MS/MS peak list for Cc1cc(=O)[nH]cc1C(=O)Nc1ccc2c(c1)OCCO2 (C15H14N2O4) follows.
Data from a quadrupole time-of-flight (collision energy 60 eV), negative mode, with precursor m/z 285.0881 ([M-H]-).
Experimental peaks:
122.0252 48 / 108.0463 100 / 95.0136 10 / 94.0304 47 / 93.0246 3
CCS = 174.0
